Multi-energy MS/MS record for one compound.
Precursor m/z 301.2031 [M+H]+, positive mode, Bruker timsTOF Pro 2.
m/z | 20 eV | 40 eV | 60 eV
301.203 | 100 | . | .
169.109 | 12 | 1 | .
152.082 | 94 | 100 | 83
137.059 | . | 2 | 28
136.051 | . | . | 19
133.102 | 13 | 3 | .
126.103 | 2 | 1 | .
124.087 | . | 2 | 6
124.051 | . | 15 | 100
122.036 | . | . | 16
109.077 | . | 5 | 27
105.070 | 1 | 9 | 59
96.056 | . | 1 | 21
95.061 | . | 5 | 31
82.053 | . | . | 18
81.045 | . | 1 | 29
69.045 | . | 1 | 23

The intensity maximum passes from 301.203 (C17H25N4O+) at low energy to 124.051 (C5H6N3O+) at high energy.
{"fragments": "169.109 C7H13N4O+, 152.082 C7H10N3O+, 137.059 C6H7N3O+, 136.051 C6H6N3O+, 133.102 C10H13+, 124.051 C5H6N3O+, 122.036 C5H4N3O+, 109.077 C6H9N2+", "formula": "C17H24N4O", "smiles": "CCc1nn(C)cc1NC(=O)NC(C)(C)c1ccccc1C"}
